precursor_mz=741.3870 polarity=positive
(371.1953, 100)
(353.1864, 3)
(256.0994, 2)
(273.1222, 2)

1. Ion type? [2M+H]+
2. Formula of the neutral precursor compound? C21H26N2O4
3. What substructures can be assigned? amide; imide; benzene ring
4. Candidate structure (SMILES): O=C(NCCC1CCCO1)c1ccc2c(c1)C(=O)N(C1CCCCC1)C2=O
5. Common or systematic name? 2-cyclohexyl-1,3-dioxo-N-[2-(oxolan-2-yl)ethyl]-2,3-dihydro-1H-isoindole-5-carboxamide
6. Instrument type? Bruker timsTOF Pro 2
7. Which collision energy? 40 eV
8. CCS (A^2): 267.8
